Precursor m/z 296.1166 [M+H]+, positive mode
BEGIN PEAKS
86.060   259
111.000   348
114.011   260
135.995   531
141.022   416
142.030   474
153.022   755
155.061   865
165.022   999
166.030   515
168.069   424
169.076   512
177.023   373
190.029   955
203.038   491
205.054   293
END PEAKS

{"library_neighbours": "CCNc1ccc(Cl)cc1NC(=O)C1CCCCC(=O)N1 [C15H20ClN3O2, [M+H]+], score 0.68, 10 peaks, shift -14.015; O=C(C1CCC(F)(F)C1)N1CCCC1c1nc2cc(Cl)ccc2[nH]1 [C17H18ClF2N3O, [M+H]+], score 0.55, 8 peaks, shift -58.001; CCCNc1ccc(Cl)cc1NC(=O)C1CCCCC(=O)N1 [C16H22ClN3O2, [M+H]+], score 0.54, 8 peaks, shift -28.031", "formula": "C14H18ClN3O2", "fragments": "203.038 C11H8ClN2+; 169.076 C11H9N2+; 168.069 C11H8N2+; 165.022 C8H6ClN2+; 155.061 C10H7N2+; 153.022 C7H6ClN2+; 141.022 C6H6ClN2+; 135.995 C7H3ClN+", "smiles": "CC(=O)N(C)CC(=O)Nc1cc(Cl)ccc1NC1CC1", "instrument": "Bruker timsTOF Pro 2", "collision_energy": "60 eV", "ccs": "165.6"}
